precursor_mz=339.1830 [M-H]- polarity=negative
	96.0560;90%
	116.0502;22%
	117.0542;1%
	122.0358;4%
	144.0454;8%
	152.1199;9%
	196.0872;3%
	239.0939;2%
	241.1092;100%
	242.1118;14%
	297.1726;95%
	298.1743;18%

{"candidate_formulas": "C19H24N4O2 (+1.0 ppm), C17H29N2O3P (-3.8 ppm), C13H26F2N4O4 (-5.7 ppm), C12H29N4O5P (+8.0 ppm), C19H29FO2S (+9.0 ppm); 38 CHNOPSFCl formulas within 10 ppm", "formula": "C19H24N4O2", "neutral_losses": "C2H2O (ketene) to 297.1726", "smiles": "CC(=O)N1c2ccccc2CC1C(=O)Nc1cc(C)nn1C(C)(C)C", "name": "(2S)-1-acetyl-N-(1-tert-butyl-3-methyl-1H-pyrazol-5-yl)-2,3-dihydro-1H-indole-2-carboxamide", "instrument": "Bruker timsTOF Pro 2", "collision_energy": "40 eV", "ccs": "194.8"}
